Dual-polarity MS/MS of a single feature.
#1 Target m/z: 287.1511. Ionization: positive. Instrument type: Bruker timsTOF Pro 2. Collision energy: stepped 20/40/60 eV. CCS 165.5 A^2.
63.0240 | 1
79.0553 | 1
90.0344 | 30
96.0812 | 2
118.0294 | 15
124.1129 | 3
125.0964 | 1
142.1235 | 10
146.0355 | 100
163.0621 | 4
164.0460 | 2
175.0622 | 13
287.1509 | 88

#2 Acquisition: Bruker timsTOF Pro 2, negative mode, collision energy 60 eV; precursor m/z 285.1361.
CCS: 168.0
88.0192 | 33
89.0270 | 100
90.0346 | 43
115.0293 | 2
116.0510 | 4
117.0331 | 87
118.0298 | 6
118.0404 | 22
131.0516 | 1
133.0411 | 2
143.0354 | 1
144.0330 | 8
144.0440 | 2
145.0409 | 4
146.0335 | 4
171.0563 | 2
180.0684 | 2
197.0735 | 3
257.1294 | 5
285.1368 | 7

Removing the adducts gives 286.1438 from 287.1511 as [M+H]+, 286.1434 from 285.1361 as [M-H]-.
Top-ranked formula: C15H18N4O2. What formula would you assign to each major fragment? from the [M+H]+ precursor, 175.0622 C8H7N4O+, 163.0621 C7H7N4O+, 146.0355 C7H4N3O+, 142.1235 C8H16NO+, 90.0344 C6H4N+. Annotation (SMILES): O=C(c1cccc2nn[nH]c12)N1CCC2OCCCC2C1.
